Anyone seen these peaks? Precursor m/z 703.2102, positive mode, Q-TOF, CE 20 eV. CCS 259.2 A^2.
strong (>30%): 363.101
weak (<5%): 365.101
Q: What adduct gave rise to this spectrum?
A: [2M+Na]+
Q: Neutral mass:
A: 340.1106
Q: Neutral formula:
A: C16H16N6OS
Q: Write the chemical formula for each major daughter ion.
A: 363.101 C16H16N6NaOS+
